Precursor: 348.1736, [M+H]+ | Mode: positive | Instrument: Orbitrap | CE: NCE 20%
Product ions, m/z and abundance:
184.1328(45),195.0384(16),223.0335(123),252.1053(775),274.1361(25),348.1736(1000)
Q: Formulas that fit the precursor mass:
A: C18H25N3O2S (-1.2 ppm), C15H23F2N3O4 (+1.9 ppm), C13H25F4N3OS (+2.5 ppm), C11H25N9S2 (-3.2 ppm); 26 CHNOPSFCl formulas within 5 ppm
Q: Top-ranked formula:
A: C18H25N3O2S
Q: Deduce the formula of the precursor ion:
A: C18H26N3O2S+
Q: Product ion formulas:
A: 252.1053 C13H18NO2S+
Q: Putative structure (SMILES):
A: CCc1nccn1CC1CCN(S(=O)(=O)c2ccc(C)cc2)CC1
